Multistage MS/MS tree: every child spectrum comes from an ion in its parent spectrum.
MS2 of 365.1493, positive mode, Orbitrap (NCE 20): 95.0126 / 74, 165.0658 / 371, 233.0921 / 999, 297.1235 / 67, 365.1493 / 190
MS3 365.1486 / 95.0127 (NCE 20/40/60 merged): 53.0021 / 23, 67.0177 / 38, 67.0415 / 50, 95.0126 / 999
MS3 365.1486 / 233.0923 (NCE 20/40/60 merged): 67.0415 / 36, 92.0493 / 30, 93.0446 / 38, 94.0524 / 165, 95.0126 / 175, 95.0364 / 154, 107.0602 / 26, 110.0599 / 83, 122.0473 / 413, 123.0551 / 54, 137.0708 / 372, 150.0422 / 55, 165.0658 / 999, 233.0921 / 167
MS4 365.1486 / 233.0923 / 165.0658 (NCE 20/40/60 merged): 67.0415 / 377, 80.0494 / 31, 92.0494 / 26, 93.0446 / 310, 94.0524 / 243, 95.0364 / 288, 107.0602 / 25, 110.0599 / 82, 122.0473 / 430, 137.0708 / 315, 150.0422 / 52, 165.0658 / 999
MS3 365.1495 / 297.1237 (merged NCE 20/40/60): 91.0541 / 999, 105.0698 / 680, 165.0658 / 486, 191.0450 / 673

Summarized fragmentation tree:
C21H21N2O4+, minus C16H18N2O2 gives C5H3O2+
C21H21N2O4+, minus C9H8O gives C12H13N2O3+, minus C4H4O gives C8H9N2O2+
C21H21N2O4+, minus C4H4O gives C17H17N2O3+
Give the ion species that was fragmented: [M+H]+. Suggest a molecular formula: C21H20N2O4. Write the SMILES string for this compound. N(C(=O)c1ccco1)c1cc(NC(=O)CCc2ccccc2)ccc1OC.
